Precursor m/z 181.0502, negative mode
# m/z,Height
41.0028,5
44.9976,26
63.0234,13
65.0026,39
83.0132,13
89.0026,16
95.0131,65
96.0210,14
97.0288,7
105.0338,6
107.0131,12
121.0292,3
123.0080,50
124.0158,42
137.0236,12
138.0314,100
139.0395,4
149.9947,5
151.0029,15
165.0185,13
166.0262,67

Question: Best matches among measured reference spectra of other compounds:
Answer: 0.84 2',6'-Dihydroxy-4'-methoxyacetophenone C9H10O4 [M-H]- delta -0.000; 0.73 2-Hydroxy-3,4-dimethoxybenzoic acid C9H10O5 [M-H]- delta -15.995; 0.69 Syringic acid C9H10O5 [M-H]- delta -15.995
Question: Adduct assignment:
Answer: [M-H]-
Question: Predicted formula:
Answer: C9H10O4
Question: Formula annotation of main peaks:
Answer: 166.0262 C8H6O4-, 138.0314 C7H6O3-, 95.0131 C5H3O2-
Question: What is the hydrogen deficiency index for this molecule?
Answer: 5
Question: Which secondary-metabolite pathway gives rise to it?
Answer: Polyketides > Phloroglucinols
Question: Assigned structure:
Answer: COc1cc(O)cc(O)c1C(C)=O
Question: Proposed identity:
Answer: 1-(2,4-Dihydroxy-6-methoxyphenyl)ethan-1-one
Question: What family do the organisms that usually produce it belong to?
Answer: Asteraceae
Question: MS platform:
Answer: Orbitrap ID-X
Question: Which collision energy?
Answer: 60% (normalized)
